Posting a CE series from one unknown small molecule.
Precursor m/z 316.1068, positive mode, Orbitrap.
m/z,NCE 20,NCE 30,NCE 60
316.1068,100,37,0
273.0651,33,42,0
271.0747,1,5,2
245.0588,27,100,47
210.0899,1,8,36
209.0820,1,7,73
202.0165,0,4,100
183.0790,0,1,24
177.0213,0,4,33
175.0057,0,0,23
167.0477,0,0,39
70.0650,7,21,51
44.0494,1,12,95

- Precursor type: [M+H]+
- Assign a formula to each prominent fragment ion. 273.0651 C12H10ClN6+; 70.0650 C4H8N+; 44.0494 C2H6N+
- Candidate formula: C14H14ClN7
- Candidate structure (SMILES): n1(-c2ccc(Cl)cc2)nnc2c(N3CCNCC3)ncnc21
- Which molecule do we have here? 3-(4-chlorophenyl)-7-(piperazin-1-yl)-3H-[1,2,3]triazolo[4,5-d]pyrimidine
